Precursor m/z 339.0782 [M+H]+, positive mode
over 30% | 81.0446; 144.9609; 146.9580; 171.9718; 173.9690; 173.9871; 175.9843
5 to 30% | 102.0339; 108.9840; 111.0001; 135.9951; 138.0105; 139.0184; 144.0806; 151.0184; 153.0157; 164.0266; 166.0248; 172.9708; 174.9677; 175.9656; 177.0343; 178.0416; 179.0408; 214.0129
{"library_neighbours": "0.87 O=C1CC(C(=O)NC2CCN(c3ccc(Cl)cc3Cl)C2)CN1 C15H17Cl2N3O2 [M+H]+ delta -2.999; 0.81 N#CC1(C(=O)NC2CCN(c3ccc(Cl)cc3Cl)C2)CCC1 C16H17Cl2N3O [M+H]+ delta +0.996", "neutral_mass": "338.0701", "formula": "C15H16Cl2N4O", "precursor_ion": "C15H17Cl2N4O+", "smiles": "O=C(Cn1cccn1)NC1CCN(c2ccc(Cl)cc2Cl)C1", "instrument": "Bruker timsTOF Pro 2", "collision_energy": "60 eV", "ccs": "176.3"}
